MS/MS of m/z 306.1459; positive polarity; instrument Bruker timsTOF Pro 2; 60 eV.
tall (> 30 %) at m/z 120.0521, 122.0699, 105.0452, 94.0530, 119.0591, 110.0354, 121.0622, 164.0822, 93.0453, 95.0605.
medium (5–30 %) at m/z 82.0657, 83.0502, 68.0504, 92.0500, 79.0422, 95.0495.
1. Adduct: [M+H]+
2. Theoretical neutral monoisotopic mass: 305.1376
3. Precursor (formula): C15H20N3O4+
4. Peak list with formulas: 122.0699 C6H8N3+; 119.0591 C7H7N2+; 105.0452 C6H5N2+
5. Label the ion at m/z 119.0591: C7H7N2+
6. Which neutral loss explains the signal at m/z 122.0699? C9H12O4
7. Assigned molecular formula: C15H19N3O4
8. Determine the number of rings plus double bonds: 8
9. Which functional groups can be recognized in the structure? ester, amide, methoxy, furan, pyrazole
10. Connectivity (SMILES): N(C(=O)CCCCC(=O)OC)c1cc(-c2ccc(C)o2)n[nH]1
